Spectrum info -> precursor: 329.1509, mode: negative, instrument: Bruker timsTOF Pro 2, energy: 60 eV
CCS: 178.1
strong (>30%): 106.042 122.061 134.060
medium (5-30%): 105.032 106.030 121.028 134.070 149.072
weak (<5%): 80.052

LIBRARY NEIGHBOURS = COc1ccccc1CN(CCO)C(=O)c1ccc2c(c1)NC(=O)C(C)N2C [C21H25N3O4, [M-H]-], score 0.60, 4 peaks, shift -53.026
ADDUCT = [M-H]-
NEUTRAL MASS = 330.1580
FORMULA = C18H22N2O4
SMILES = C(OCC(=O)NCc1c(C)cc(C)[nH]c1=O)c1cccc(OC)c1
